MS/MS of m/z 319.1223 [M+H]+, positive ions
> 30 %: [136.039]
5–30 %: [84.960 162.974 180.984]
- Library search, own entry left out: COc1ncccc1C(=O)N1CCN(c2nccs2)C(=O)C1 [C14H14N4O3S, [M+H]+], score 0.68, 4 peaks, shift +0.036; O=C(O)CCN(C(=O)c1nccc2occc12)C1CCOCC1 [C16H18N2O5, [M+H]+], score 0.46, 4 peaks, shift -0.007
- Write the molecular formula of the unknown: C15H18N4O2S
- What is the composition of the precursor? C15H19N4O2S+
- Major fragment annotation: 136.039 C7H6NO2+
- Annotation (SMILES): COc1ccc(C(=O)N2CCN(c3nc(C)cs3)CC2)cn1
- Instrument: Orbitrap ID-X
- Collision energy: NCE 30%
